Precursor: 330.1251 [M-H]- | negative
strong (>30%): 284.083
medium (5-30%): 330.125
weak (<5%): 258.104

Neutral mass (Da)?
331.1321
Possible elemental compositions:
C13H22F4NO2P (-0.2 ppm), C14H22ClF4NO (-0.7 ppm), C20H17N3O2 (+0.9 ppm), C17H21ClF3N (+2.8 ppm); 30 CHNOPSFCl formulas within 5 ppm
Deduce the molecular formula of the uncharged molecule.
C20H17N3O2
Precursor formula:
C20H16N3O2-
Give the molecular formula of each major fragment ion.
284.083 C18H10N3O-, 258.104 C17H12N3-
Substructures:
carbamate, benzene ring, pyridine, indole
Which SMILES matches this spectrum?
CCOC(=O)Nc1cccc(-c2nccc3c2[nH]c2ccccc23)c1
Instrument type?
Orbitrap ID-X
Energy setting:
30% (normalized)
